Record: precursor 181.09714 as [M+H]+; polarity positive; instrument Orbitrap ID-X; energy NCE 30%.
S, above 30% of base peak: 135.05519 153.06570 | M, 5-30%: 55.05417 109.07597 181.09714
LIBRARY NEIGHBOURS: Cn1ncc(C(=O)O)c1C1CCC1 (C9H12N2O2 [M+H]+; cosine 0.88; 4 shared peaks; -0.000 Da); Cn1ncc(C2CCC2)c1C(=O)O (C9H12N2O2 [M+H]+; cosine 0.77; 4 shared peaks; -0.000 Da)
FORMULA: C9H12N2O2
FRAGMENTS: 153.06570 C7H9N2O2+; 135.05519 C7H7N2O+; 109.07597 C6H9N2+; 55.05417 C4H7+
GROUPS: carboxylic acid, pyrazole
SMILES: Cn1cc(C(=O)O)c(C2CCC2)n1
